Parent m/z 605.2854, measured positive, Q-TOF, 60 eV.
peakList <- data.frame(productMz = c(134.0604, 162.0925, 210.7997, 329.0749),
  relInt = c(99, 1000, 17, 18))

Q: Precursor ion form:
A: [2M+H]+
Q: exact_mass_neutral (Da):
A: 302.1379
Q: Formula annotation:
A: C15H18N4O3
Q: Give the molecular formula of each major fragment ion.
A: 162.0925 C10H12NO+, 134.0604 C8H8NO+
Q: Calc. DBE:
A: 9
Q: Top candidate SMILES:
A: Cc1conc1NC(=O)NC1CCCOC1c1ccncc1
